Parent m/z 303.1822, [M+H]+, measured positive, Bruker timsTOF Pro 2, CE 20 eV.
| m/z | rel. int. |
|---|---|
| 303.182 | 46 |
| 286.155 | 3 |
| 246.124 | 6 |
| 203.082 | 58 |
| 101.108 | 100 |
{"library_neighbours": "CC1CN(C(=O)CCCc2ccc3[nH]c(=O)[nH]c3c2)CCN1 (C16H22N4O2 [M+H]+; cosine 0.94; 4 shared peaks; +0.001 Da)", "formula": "C16H22N4O2", "smiles": "CC1CNCCN1C(=O)CCCc1ccc2[nH]c(=O)[nH]c2c1", "name": "5-[4-(2-methylpiperazin-1-yl)-4-oxobutyl]-2,3-dihydro-1H-1,3-benzodiazol-2-one"}
